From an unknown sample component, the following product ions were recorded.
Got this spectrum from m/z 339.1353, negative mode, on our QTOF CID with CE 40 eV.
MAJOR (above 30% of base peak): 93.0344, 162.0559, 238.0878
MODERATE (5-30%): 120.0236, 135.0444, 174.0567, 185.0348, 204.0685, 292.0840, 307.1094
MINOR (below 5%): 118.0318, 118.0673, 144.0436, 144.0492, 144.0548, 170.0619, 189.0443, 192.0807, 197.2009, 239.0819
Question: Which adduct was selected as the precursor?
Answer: [M-H]-
Question: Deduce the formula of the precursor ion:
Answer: C19H19N2O4-
Question: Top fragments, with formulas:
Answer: 307.1094 C18H15N2O3-; 292.0840 C17H12N2O3-; 238.0878 C15H12NO2-; 204.0685 C11H10NO3-; 162.0559 C9H8NO2-; 135.0444 C8H7O2-; 120.0236 C7H4O2-; 93.0344 C6H5O-
Question: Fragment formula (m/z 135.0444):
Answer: C8H7O2-
Question: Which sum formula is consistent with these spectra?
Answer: C19H20N2O4
Question: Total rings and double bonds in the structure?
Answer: 11
Question: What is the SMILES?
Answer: COCC(NC(=O)c1ccc2c(c1)C(=O)NCCO2)c1ccccc1
Question: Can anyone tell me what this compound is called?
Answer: N-(2-methoxy-1-phenylethyl)-5-oxo-2,3,4,5-tetrahydro-1,4-benzoxazepine-7-carboxamide
